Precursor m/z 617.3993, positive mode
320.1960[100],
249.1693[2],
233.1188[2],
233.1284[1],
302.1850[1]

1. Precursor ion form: [2M+Na]+
2. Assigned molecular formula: C15H27N3O3
3. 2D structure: C1CN(C2(C(=O)NCCC(=O)NC(C)C)CCC2)CCO1
4. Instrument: Bruker timsTOF Pro 2
5. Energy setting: 40 eV
6. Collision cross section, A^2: 252.0
